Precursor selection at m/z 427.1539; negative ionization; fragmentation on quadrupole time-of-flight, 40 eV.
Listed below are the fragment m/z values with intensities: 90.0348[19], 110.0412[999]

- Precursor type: [M+HCOO]-
- What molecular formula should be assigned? C19H19FN6O2
- What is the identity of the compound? 1-(4-fluorophenyl)-3-{1-[3-(3-methyl-1,2,4-oxadiazol-5-yl)pyridin-2-yl]pyrrolidin-3-yl}urea
- Any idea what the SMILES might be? Cc1noc(-c2cccnc2N2CCC(NC(=O)Nc3ccc(F)cc3)C2)n1
